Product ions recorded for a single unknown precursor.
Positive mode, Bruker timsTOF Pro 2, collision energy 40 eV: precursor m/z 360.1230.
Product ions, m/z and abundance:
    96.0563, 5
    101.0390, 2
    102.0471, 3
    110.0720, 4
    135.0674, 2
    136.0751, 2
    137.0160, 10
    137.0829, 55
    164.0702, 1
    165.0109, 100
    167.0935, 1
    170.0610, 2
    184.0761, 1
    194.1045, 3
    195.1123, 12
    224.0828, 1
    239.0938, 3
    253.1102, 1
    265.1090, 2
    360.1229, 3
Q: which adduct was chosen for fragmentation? [M+H]+. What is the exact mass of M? 359.1149. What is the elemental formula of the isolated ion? C17H19ClN5O2+. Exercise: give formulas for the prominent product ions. 239.0938 C12H16ClN2O+, 194.1045 C8H12N5O+, 165.0109 C9H6ClO+, 137.0829 C6H9N4+, 137.0160 C8H6Cl+, 110.0720 C5H8N3+, 102.0471 C8H6+, 96.0563 C4H6N3+. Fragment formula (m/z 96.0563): C4H6N3+. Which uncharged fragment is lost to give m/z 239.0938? C5H3N3O. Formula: C17H18ClN5O2. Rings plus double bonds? 11. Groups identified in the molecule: amide, tertiary amine, benzene ring, furan, aryl chloride. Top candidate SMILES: CNC(=O)C1Cn2c(C)nnc2CN1Cc1c(Cl)oc2ccccc12.
